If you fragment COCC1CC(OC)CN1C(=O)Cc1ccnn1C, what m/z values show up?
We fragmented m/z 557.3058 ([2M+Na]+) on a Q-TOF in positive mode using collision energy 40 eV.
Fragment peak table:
120.0810 (12), 122.0901 (3), 232.1074 (3, C12H14N3O2+), 290.1484 (100, C13H21N3NaO3+)
Collision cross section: 228.6
